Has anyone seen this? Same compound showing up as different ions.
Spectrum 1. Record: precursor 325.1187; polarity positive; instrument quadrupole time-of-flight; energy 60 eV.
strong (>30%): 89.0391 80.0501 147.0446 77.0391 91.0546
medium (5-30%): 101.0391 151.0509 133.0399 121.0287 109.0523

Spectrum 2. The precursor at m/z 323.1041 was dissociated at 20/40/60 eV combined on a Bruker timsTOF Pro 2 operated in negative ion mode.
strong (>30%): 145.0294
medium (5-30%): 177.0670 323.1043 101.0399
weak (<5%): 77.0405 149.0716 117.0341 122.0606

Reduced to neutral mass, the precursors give 324.1114 from 325.1187 as [M+H]+, 324.1114 from 323.1041 as [M-H]-.
Molecular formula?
C18H16N2O4
Determine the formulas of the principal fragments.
from the [M+H]+ precursor, 151.0509 C7H7N2O2+, 147.0446 C9H7O2+, 101.0391 C8H5+, 80.0501 C5H6N+, 77.0391 C6H5+
Inferred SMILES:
CCOc1cc(CNC(=O)c2cc(=O)c3ccccc3o2)ccn1
